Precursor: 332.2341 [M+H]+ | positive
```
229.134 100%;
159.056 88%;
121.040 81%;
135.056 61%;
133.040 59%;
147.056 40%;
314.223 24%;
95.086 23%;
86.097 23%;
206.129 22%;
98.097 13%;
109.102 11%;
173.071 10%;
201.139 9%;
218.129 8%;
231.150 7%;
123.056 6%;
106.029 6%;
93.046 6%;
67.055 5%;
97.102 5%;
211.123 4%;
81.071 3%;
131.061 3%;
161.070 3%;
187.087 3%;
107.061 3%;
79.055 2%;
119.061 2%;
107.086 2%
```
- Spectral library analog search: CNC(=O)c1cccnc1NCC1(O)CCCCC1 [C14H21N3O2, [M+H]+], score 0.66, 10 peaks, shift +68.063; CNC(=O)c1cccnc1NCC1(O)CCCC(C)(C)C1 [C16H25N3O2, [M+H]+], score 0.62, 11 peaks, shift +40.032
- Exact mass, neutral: 331.2260
- Possible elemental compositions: C12H29N9S (+0.5 ppm), C16H30FN3O3 (-0.9 ppm), C19H29N3O2 (+2.6 ppm), C14H29F4N3O (+6.5 ppm); 14 CHNOPSFCl formulas within 10 ppm
- Formula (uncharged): C19H29N3O2
- Assigned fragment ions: 314.223 C19H28N3O+, 229.134 C14H17N2O+, 159.056 C9H7N2O+, 147.056 C8H7N2O+, 135.056 C7H7N2O+, 133.040 C7H5N2O+, 121.040 C6H5N2O+, 95.086 C7H11+
- Structure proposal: C1CCCCN1C(=O)c1cccnc1NCC1(O)CCCCCC1
- Instrument: Bruker timsTOF Pro 2
- Energy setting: 40 eV
- Collision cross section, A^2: 186.8
